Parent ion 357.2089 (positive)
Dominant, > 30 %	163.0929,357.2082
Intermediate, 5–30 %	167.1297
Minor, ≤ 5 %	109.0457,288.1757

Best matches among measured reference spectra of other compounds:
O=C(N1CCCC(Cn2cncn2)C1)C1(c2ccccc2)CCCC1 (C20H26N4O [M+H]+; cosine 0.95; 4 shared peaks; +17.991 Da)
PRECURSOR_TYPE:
[M+H]+
Neutral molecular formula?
C20H25FN4O
Name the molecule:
1-[1-(4-fluorophenyl)cyclopentanecarbonyl]-3-[(1H-1,2,4-triazol-1-yl)methyl]piperidine
Structure, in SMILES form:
O=C(N1CCCC(Cn2cncn2)C1)C1(c2ccc(F)cc2)CCCC1
Instrument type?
Bruker timsTOF Pro 2
CE:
20 eV
CCS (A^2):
187.0
